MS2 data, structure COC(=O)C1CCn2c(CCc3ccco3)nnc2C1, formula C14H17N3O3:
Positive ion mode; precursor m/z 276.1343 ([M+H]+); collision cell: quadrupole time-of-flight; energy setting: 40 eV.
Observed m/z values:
**Abundant** 136.0876, 195.1011
**Less abundant** 134.0721, 135.0797, 180.0778, 194.0934, 216.1138, 276.1352
